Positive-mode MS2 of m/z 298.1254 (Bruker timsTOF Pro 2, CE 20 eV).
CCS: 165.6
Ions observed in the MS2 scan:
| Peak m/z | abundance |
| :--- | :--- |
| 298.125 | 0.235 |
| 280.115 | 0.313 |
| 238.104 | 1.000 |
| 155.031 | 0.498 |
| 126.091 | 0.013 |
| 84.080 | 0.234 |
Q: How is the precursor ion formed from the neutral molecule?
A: [M+H]+
Q: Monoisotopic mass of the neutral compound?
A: 297.1176
Q: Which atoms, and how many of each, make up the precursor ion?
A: C15H18F2NO3+
Q: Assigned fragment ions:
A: 280.115 C15H16F2NO2+; 238.104 C13H14F2NO+; 155.031 C8H5F2O+; 84.080 C5H10N+
Q: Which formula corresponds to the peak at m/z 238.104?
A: C13H14F2NO+
Q: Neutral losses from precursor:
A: H2O (water) to 280.115, C2H4O2 (acetic acid) to 238.104
Q: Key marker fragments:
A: 84.080 = tetrahydropyridinium (piperidine type)
Q: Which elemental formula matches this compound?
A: C15H17F2NO3
Q: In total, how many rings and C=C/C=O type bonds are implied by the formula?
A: 7
Q: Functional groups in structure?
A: carboxylic acid, amide, benzene ring, piperidine
Q: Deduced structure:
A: O=C(O)CC1CCCCN1C(=O)c1ccc(C(F)F)cc1
